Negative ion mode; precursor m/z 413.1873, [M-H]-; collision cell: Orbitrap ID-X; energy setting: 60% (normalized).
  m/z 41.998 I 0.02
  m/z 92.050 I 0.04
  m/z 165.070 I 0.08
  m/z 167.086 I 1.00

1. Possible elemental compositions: C26H26N2O3 (+0.6 ppm), C11H27F5N8OS (-0.7 ppm), C18H36ClFN2OS2 (+1.0 ppm), C18H36ClO6P (+1.9 ppm); 58 CHNOPSFCl formulas within 5 ppm
2. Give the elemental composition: C26H26N2O3
3. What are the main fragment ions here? 167.086 C13H11-, 165.070 C13H9-, 92.050 C6H6N-
4. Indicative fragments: 41.998 = cyanate
5. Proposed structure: O1CCCC1CNC(=O)c1cccc(NC(=O)C(c2ccccc2)c2ccccc2)c1
